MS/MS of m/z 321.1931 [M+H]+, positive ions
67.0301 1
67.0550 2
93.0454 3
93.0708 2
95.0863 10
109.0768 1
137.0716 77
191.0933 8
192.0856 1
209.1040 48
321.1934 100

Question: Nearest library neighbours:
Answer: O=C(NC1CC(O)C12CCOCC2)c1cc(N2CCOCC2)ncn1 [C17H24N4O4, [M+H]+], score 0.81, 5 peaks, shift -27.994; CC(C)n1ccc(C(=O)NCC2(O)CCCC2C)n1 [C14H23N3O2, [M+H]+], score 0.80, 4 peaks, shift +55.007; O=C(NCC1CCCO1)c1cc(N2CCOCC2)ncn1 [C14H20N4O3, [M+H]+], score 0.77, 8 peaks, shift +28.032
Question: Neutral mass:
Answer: 320.1848
Question: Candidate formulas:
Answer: C15H29ClN2O3 (-2.6 ppm), C16H24N4O3 (+3.1 ppm), C11H25ClN8O (+5.7 ppm), C11H24F4N4O2 (+7.1 ppm), C21H24N2O (-9.5 ppm); 19 CHNOPSFCl formulas within 10 ppm
Question: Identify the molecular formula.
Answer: C16H24N4O3
Question: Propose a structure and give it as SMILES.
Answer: O=C(NC1CCC(CO)CC1)c1cc(N2CCOCC2)ncn1
Question: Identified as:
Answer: 6-(morpholin-4-yl)-N-[(1s,4s)-4-(hydroxymethyl)cyclohexyl]pyrimidine-4-carboxamide
Question: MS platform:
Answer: Bruker timsTOF Pro 2
Question: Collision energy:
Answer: 20/40/60 eV combined
